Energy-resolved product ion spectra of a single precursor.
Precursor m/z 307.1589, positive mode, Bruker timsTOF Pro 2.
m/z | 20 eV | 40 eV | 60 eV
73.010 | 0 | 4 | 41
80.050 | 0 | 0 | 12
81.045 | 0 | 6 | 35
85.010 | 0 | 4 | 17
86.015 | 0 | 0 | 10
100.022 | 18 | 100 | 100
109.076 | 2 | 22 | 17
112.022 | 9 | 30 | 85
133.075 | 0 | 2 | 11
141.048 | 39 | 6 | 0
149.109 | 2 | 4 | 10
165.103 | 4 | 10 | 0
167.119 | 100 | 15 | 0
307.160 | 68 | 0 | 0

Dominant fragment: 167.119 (C9H15N2O+) at low energy, 100.022 (C4H6NS+) at high energy.
ADDUCT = [M+H]+
FRAGMENTS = 167.119 C9H15N2O+, 141.048 C6H9N2S+, 133.075 C8H9N2+, 112.022 C5H6NS+, 109.076 C6H9N2+, 100.022 C4H6NS+, 81.045 C4H5N2+, 80.050 C5H6N+
FORMULA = C15H22N4OS
SMILES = CCn1cc(C2OCCC2CNCc2scnc2C)cn1
